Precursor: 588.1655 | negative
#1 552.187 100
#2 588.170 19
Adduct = [M+Cl]-
Neutral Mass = 553.1962
Candidate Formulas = C26H23F4N9O (-0.1 ppm), C25H33ClF5N3OS (+1.4 ppm), C17H31F4N7O7S (+3.5 ppm); 237 CHNOPSFCl formulas within 5 ppm
Formula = C26H23F4N9O
Class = Organoheterocyclic compounds > Pyridines and derivatives > Pyridinecarboxylic acids and derivatives
Smiles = c1(C(=O)N2CCC(N3CC(CC#N)(n4cc(-c5ncnc6[nH]ccc56)cn4)C3)CC2)ccnc(C(F)(F)F)c1F
Name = Itacitinib
Instrument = Orbitrap ID-X
Collision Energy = NCE 15%
